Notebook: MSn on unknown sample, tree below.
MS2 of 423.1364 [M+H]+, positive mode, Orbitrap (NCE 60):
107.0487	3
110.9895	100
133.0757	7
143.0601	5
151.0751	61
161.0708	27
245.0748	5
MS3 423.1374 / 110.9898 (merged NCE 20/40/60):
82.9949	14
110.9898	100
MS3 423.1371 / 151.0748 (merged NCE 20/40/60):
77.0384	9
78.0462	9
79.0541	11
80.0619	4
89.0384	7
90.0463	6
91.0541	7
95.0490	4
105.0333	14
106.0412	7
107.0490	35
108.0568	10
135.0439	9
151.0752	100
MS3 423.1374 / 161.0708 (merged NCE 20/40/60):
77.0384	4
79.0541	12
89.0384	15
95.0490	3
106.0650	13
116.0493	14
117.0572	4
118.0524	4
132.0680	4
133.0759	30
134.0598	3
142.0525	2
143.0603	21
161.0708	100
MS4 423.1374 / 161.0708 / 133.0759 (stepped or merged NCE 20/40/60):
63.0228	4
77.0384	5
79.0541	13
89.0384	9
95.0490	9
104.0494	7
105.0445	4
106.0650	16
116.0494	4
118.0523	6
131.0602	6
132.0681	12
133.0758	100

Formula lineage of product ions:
C23H23N2O4S+, minus C18H20N2O3 gives C5H3OS+
C23H23N2O4S+, minus C14H12N2O2S gives C9H11O2+
C23H23N2O4S+, minus C14H14O3S gives C9H9N2O+, minus CO gives C8H9N2+
Formula	C23H22N2O4S
Smiles	C(=O)(c1cccs1)N1CCc2ccc(NC(=O)Cc3ccc(OC)c(OC)c3)cc21
